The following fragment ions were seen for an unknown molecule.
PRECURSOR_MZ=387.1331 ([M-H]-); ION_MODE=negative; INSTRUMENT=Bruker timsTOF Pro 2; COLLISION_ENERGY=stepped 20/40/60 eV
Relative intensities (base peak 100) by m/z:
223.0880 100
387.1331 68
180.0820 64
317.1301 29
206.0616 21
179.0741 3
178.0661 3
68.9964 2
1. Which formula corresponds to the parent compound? C21H19F3N2O2
2. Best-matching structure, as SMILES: C(C(=O)N1CC2CC1CC2(O)C(F)(F)F)c1cccc2c1[nH]c1ccccc12
